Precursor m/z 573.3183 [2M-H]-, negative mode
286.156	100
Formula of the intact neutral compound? C16H21N3O2
What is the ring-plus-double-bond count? 8
Instrument: Bruker timsTOF Pro 2
Energy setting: 20 eV
CCS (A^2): 246.1
